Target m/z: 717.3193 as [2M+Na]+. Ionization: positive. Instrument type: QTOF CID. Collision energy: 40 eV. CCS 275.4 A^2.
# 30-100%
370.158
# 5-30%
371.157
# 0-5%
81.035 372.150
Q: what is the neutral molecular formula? C18H25N3O2S. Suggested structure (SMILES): Cc1ccc(CCCN2CCS(=O)(=O)CC2c2cnn(C)c2)cc1.
